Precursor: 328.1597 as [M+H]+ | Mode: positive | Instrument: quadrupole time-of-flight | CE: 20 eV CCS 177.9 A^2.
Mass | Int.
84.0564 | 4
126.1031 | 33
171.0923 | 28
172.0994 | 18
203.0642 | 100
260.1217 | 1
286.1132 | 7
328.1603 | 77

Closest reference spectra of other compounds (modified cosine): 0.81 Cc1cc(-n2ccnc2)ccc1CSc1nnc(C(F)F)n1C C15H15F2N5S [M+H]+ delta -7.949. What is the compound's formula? C17H21N5S. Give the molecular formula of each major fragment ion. 286.1132 C14H16N5S+, 203.0642 C11H11N2S+, 172.0994 C11H12N2+, 171.0923 C11H11N2+, 126.1031 C6H12N3+, 84.0564 C3H6N3+. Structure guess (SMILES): n1nc(C)n(C(C)C)c1SCc1ccc(-n2ccnc2)cc1C.
